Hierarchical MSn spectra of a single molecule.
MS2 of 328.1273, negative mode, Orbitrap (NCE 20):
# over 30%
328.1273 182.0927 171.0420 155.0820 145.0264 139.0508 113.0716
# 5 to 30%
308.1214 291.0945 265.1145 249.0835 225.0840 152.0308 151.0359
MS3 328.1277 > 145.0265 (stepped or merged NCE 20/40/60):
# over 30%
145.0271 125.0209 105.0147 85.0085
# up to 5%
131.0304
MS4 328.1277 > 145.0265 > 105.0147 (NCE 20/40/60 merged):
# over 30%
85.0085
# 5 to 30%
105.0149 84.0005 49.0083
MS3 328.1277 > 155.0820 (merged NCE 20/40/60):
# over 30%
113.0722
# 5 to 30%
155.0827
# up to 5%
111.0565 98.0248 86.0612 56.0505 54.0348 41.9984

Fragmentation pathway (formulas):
C15H17F3N3O2- -(C8H13N3O2)-> C7H4F3- -(F2H2)-> C7H2F-
C15H17F3N3O2- -(C8H6F3N)-> C7H11N2O2-
{"adduct": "[M-H]-", "formula": "C15H18F3N3O2", "smiles": "NC(CC(=O)NCC(=O)NC1CC1)Cc1cc(F)c(F)cc1F"}
